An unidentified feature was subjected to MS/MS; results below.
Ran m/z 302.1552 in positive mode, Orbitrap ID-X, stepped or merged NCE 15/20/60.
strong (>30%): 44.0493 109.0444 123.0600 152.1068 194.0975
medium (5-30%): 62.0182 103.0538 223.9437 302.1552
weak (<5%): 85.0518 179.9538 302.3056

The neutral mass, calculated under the [M+H]+ assumption, is 302.1552 - 1.0073 = 301.1479 Da.
Formula: C18H20FNO2, +0.4 ppm, RDBE 9 (one of 13 candidates at 5 ppm).
What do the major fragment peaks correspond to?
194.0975 C11H13FNO+, loss of C7H8O
152.1068 C9H14NO+, loss of C9H7FO
123.0600 C8H8F+, loss of C10H13NO2
109.0444 C7H6F+, loss of C11H15NO2; fluorobenzyl
103.0538 C8H7+, loss of C10H14FNO2
44.0493 C2H6N+, loss of C16H15FO2
Fragment-to-structure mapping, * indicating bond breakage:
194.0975 *CCNC(=O)CCc1ccccc1F
152.1068 *NCCOc1ccc(C)cc1
123.0600 *CCc1ccccc1F
109.0444 *Cc1ccccc1F
Best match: Cc1ccc(OCCNC(=O)CCc2ccccc2F)cc1 [C18H20FNO2]
